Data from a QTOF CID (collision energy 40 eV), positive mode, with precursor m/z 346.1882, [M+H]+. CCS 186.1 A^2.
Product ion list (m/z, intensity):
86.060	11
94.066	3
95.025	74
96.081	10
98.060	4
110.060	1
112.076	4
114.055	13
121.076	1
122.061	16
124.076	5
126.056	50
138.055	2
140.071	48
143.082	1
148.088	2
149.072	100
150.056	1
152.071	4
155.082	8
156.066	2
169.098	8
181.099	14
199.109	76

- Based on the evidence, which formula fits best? C17H23N5O3
- Identify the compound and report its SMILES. CNC(=O)C1CC(=O)N(C2CN(C(=O)c3cnn(CC4CC4)c3)C2)C1
